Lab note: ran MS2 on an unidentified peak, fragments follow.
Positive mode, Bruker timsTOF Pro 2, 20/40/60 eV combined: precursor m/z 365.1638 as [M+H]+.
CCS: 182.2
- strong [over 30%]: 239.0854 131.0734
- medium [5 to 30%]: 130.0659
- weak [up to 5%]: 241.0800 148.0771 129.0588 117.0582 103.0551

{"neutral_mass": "364.1569", "formula": "C17H24N4O3S", "rdbe": "8", "groups": "aniline nitrogen; sulfonamide; benzene ring", "smiles": "CCCCc1noc(CN2CCc3ccc(S(=O)(=O)NCC)cc32)n1"}
